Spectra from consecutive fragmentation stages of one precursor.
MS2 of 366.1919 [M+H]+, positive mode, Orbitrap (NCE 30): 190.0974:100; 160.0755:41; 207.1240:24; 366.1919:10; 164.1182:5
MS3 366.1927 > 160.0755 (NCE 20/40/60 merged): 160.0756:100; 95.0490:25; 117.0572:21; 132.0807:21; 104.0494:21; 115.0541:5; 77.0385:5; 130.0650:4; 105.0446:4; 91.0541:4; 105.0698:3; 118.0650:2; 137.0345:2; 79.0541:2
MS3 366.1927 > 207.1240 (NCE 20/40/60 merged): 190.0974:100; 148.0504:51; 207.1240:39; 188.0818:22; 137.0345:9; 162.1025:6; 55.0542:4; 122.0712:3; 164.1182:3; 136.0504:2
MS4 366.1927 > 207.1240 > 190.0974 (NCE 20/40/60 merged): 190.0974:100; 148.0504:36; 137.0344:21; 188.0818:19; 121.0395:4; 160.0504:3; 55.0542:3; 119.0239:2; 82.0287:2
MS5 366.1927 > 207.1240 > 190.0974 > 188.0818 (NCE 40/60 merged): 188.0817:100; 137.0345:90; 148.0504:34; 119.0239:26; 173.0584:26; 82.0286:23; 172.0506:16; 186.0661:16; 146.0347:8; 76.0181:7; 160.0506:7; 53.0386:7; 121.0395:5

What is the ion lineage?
C20H24N5O2+ -(C10H14N4O)-> C10H10NO+
C20H24N5O2+ -(C10H9NO)-> C10H15N4O+ -(H3N)-> C10H12N3O+ -(H2)-> C10H10N3O+
Question: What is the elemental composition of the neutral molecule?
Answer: C20H23N5O2
Question: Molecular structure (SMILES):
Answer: O=C1CC(NC(=O)Nc2ccc(N3CCCC3)nc2)CN1c1ccccc1
